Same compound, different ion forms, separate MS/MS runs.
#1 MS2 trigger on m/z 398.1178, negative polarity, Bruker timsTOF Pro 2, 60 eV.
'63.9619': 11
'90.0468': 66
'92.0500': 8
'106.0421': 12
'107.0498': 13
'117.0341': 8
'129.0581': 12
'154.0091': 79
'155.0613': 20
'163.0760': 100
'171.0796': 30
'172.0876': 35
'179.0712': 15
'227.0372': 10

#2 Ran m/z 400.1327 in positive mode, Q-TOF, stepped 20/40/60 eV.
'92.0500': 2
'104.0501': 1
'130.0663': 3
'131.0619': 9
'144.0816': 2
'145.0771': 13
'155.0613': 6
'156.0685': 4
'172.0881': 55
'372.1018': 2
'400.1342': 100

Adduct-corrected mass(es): 399.1251 from 398.1178 as [M-H]-; 399.1254 from 400.1327 as [M+H]+.
Q: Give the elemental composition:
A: C20H21N3O4S
Q: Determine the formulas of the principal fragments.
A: from the [M+H]+ precursor, 172.0881 C10H10N3+; 155.0613 C10H7N2+; 145.0771 C9H9N2+
Q: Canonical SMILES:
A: CCOC(=O)Cc1cccc(S(=O)(=O)Nc2cc(C)nn2-c2ccccc2)c1
